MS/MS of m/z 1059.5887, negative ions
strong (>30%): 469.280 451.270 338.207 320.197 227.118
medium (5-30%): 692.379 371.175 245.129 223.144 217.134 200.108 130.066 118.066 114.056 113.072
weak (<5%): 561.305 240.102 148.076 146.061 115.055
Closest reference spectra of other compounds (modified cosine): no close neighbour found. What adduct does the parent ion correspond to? [M+HCOO]-. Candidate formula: C58H78N8O8. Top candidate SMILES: CNC(C)C(=O)NC(C(=O)N1CCCC1C(=O)NC1c2ccccc2CC1OCC#CC#CCOC1Cc2ccccc2C1NC(=O)C1CCCN1C(=O)C(NC(=O)C(C)NC)C1CCCCC1)C1CCCCC1. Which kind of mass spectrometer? Orbitrap ID-X. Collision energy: merged NCE 15/20/60.
